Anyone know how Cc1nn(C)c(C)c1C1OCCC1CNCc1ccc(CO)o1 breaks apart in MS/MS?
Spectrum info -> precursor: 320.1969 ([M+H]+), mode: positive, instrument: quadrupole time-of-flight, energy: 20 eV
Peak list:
strong (>30%): 122.0606 [C7H8NO+] 181.1343 [C10H17N2O+]
medium (5-30%): 111.0923 [C6H11N2+] 179.1186 [C10H15N2O+] 192.1023 [C11H14NO2+] 203.1184 [C12H15N2O+] 302.1882 [C17H24N3O2+]
weak (<5%): 111.0444 [C6H7O2+] 163.0752 [C10H11O2+] 273.1609 [C16H21N2O2+] 320.1974 [C17H26N3O3+]
Collision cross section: 167.2
